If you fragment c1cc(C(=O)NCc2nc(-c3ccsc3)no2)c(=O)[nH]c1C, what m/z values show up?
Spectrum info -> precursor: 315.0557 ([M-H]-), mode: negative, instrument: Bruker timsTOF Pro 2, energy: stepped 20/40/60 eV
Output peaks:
#mz;abundance;annotation
107.062;17;C6H7N2-
108.046;84;C6H6NO-
133.041;100;C7H5N2O-
151.051;22;C7H7N2O2-
163.051;64;C8H7N2O2-
188.047;69;
206.057;64;
315.058;52;C14H11N4O3S-
